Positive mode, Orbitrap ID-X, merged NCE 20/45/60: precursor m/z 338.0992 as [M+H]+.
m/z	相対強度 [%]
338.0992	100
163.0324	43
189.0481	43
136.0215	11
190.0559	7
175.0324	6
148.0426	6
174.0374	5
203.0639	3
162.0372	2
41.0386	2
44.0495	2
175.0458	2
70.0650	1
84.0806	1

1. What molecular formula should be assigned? C15H19N3O2S2
2. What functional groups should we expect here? sulfonamide, benzene ring, thiazole
3. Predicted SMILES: N(C)(CC1CN(c2nc3ccccc3s2)C1)S(=O)(=O)C1CC1
4. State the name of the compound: N-{[1-(1,3-benzothiazol-2-yl)azetidin-3-yl]methyl}-N-methylcyclopropanesulfonamide
